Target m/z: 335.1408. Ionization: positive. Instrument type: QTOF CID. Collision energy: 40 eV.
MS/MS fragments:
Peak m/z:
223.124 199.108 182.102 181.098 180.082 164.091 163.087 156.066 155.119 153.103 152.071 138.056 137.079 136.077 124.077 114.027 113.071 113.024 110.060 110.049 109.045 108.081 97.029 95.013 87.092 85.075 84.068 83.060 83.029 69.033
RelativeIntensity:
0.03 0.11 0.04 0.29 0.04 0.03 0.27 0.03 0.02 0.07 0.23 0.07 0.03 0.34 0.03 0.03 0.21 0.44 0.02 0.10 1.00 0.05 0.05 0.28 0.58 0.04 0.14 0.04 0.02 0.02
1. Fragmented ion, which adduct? [M+H]+
2. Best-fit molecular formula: C17H19FN2O4
3. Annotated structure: O=C(Cc1ccccc1F)N1CCN(C(=O)C2(C(=O)O)CC2)CC1
